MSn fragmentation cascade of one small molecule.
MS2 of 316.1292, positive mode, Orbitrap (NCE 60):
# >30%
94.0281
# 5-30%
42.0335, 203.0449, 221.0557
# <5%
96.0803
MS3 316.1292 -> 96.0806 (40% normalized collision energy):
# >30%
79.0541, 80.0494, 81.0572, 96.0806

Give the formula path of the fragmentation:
C16H18N3O4+ -(C10H8N2O4)-> C6H10N+
How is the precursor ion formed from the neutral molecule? [M+H]+. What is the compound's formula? C16H17N3O4. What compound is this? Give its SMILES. Cc1nc(-c2ccco2)[nH]c(=O)c1C(=O)N1CCC2CC2(O)C1.
